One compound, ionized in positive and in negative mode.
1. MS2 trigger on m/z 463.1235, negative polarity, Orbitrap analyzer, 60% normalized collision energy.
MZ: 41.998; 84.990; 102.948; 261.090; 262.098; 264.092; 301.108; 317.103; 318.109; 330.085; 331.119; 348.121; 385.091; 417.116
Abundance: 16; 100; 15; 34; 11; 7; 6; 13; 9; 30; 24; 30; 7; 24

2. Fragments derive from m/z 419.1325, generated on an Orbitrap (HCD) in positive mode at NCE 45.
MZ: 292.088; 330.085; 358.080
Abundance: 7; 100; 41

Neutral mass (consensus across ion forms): 418.1253 from 463.1235 as [M+HCOO]-; 418.1252 from 419.1325 as [M+H]+
- What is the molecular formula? C20H17F3N4O3
- Assign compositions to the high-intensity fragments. from the [M+H]+ precursor, 358.080 C18H11F3N3O2+, 330.085 C17H11F3N3O+, 292.088 C17H11FN3O+
- Compound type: Organoheterocyclic compounds > Diazines > Pyrimidines and pyrimidine derivatives
- Resolved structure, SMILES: FC(F)(F)Oc1ccc(Nc2cc(-c3cccc(C(=O)NCCO)c3)ncn2)cc1
- Can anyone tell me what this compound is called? GNF-5
